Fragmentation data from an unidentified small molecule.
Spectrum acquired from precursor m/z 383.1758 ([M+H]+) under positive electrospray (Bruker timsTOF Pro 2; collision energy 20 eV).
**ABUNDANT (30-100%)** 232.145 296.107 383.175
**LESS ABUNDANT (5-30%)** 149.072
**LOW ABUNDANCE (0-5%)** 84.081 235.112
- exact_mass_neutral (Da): 382.1675
- What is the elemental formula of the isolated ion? C17H27N4O4S+
- Fragment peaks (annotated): 296.107 C13H18N3O3S+, 232.145 C13H18N3O+, 149.072 C8H9N2O+
- Fragment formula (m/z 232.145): C13H18N3O+
- Name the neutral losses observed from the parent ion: C4H9NO (morpholine) to 296.107
- Signature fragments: 84.081 = tetrahydropyridinium (piperidine type)
- From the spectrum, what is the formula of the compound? C17H26N4O4S
- From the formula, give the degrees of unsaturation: 7
- Present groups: amide, sulfonamide, piperidine, morpholine, pyrazole
- SMILES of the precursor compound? O=C(c1[nH]nc2c1CCCC2)N1CCCC(S(=O)(=O)N2CCOCC2)C1
